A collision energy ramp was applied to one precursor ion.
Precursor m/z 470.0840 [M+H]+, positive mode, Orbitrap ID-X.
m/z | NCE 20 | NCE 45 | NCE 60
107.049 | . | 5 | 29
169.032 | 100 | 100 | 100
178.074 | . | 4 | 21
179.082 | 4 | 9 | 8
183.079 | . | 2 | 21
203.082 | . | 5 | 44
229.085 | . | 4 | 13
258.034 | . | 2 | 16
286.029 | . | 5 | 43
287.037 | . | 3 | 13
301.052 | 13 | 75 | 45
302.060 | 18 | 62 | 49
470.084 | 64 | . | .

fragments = 178.074 C9H10N2O2+, 169.032 C8H9O2S+, 107.049 C7H7O+
formula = C22H19N3O5S2
class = Benzimidazoles
smiles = c1(COc2cc(-n3cnc4cc(OC)c(OC)cc43)sc2C#N)ccccc1S(C)(=O)=O
